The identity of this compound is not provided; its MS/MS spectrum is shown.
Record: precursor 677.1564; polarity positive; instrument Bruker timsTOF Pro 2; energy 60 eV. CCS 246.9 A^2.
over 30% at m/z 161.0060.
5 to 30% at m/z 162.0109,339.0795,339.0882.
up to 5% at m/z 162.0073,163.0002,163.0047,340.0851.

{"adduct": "[2M+H]+", "formula": "C15H18N2O3S2", "groups": "amide, sulfonamide, benzene ring, piperidine, thiophene", "smiles": "NS(=O)(=O)CC1CCN(C(=O)c2cc3ccccc3s2)CC1"}
